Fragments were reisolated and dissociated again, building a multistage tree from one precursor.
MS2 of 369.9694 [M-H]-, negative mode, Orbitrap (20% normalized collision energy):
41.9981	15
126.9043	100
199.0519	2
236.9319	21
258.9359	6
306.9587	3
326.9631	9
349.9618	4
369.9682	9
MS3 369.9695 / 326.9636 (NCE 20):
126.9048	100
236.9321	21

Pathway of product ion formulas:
C9H10FIN3O4-, minus CHNO gives C8H9FIN2O3-
FORMULA	C9H11FIN3O4
NAME	Fiacitabine
SMILES	Nc1nc(=O)n(C2OC(CO)C(O)C2F)cc1I
